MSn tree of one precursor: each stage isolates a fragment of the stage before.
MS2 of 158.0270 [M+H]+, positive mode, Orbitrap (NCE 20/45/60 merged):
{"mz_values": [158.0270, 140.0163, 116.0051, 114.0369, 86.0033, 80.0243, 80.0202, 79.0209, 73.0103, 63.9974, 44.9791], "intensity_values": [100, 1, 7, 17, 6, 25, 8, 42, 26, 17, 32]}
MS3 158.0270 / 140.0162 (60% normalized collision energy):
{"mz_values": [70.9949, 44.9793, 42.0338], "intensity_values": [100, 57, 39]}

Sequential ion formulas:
C6H8NO2S+, minus H2O gives C6H6NOS+
{"formula": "C6H7NO2S", "name": "2,4-Dimethylthiazole-5-carboxylic acid", "smiles": "Cc1nc(C)c(C(=O)O)s1"}
